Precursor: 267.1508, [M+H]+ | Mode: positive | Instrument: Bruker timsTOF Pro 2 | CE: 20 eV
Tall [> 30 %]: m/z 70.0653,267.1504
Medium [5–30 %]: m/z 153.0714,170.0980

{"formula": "C14H19FN2O2", "smiles": "COc1cc(CCNC(=O)C2CCCN2)ccc1F"}
